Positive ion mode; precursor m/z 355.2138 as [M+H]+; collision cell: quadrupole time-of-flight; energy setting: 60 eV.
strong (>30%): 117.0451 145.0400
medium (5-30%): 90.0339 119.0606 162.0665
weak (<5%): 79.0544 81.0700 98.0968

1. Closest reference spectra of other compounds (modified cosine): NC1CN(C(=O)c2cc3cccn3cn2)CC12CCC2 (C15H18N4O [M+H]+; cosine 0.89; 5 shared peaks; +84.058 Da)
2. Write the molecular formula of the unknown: C20H26N4O2
3. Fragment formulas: 162.0665 C8H8N3O+; 145.0400 C8H5N2O+; 119.0606 C7H7N2+; 117.0451 C7H5N2+; 98.0968 C6H12N+; 90.0339 C6H4N+; 81.0700 C6H9+
4. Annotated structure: CC1(CC(=O)NC2CCCCC2NC(=O)c2cnc3cc[nH]c3c2)CC1
